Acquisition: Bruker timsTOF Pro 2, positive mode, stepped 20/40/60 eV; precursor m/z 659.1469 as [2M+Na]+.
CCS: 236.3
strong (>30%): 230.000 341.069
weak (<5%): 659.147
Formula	C14H14N4O3S
Groups	carboxylic acid, amide, piperidine, thiazole, pyrimidine
Smiles	n1cccnc1-c1nc(C(=O)N2CCCCC2C(=O)O)cs1
